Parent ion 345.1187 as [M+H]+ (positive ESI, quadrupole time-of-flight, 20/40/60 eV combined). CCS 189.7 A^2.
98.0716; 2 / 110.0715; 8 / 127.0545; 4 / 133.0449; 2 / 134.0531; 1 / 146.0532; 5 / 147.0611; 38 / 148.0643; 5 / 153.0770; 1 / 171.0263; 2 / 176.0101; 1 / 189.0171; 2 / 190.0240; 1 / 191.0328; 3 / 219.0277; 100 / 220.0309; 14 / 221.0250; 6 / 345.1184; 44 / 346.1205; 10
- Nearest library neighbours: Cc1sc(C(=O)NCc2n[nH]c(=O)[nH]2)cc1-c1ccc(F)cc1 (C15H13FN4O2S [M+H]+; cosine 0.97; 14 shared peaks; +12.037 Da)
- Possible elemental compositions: C14H18F2N4O2S (-1.2 ppm), C17H17FN4OS (+2.1 ppm), C14H23F3O2S2 (+6.6 ppm), C15H21ClN2O5 (-7.2 ppm), C19H20O4S (+9.3 ppm); 80 CHNOPSFCl formulas within 10 ppm
- What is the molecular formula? C17H17FN4OS
- Please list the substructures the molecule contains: amide; benzene ring; thiophene; aryl fluoride
- 2D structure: Cc1sc(C(=O)NCc2nnc(C)n2C)cc1-c1ccc(F)cc1
- Exam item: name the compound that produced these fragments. N-[(4,5-dimethyl-4H-1,2,4-triazol-3-yl)methyl]-4-(4-fluorophenyl)-5-methylthiophene-2-carboxamide
